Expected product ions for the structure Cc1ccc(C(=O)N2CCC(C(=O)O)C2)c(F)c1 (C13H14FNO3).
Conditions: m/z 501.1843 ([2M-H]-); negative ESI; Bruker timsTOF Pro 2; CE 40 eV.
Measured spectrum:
250.0889 999 C13H13FNO3-
206.0987 435 C12H13FNO-
109.0462 351 C7H6F-
89.0387 65 C7H5-
